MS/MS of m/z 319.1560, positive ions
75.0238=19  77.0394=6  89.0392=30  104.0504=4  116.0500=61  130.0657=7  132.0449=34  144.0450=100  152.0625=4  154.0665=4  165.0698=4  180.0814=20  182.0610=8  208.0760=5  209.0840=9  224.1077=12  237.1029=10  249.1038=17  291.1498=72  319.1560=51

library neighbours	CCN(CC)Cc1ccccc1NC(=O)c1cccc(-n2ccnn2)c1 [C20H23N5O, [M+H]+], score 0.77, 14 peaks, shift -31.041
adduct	[M+H]+
formula	C19H18N4O
fragments	224.1077 C15H14NO+; 209.0840 C12H9N4+; 180.0814 C13H10N+; 144.0450 C9H6NO+; 132.0449 C8H6NO+; 116.0500 C8H6N+; 89.0392 C7H5+; 75.0238 C6H3+
groups	amide; benzene ring
smiles	CC1CCc2ccccc2N1C(=O)c1cccc(-n2ccnn2)c1
name	2-methyl-1-[3-(1H-1,2,3-triazol-1-yl)benzoyl]-1,2,3,4-tetrahydroquinoline
instrument	Bruker timsTOF Pro 2
collision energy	20/40/60 eV combined
ccs	174.6
